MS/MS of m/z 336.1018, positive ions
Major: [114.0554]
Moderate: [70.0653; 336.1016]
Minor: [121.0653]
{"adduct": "[M+H]+", "candidate_formulas": "C15H17N3O4S (+1.6 ppm), C18H13F4NO (+3.6 ppm), C10H23FNO6PS (-6.7 ppm), C12H21N3O4S2 (-8.4 ppm), C11H19ClN5O3P (+9.3 ppm); 75 CHNOPSFCl formulas within 10 ppm", "formula": "C15H17N3O4S", "fragments": "114.0554 C5H8NO2+; 70.0653 C4H8N+", "smiles": "COc1cccc(Cc2nnc(SCCN3CCOC3=O)o2)c1", "instrument": "Bruker timsTOF Pro 2", "collision_energy": "stepped 20/40/60 eV", "ccs": "180.7"}
